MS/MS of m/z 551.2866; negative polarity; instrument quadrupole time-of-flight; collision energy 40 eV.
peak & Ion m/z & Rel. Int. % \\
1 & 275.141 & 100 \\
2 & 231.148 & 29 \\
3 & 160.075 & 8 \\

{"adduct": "[2M-H]-", "formula": "C15H20N2O3", "smiles": "Cc1cccc(C(=O)N2CCCCC2CCC(=O)O)n1"}
